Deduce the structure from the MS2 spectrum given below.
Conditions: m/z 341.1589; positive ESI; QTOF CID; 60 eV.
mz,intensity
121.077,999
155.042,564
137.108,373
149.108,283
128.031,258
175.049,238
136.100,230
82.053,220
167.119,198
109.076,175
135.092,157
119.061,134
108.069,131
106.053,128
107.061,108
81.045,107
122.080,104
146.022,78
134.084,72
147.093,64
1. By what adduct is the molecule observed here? [M+H]+
2. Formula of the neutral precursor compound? C16H19F3N4O
3. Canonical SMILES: CCn1ccnc1C1OCCC1CNc1cccc(C(F)(F)F)n1
